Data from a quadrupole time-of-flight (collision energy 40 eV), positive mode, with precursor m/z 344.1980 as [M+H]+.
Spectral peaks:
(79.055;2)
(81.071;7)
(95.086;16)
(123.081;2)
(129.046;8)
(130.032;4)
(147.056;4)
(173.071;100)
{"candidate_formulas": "C12H25N9OS (+1.3 ppm), C19H25N3O3 (+3.3 ppm), C16H29ClF3NO (+5.1 ppm), C9H29N9OS2 (-8.5 ppm); 39 CHNOPSFCl formulas within 10 ppm", "formula": "C19H25N3O3", "fragments": "173.071 C10H9N2O+; 129.046 C8H5N2+; 95.086 C7H11+", "rdbe": "9", "smiles": "COC(=O)CC1(NCCn2cnc3ccccc3c2=O)CCCCC1"}
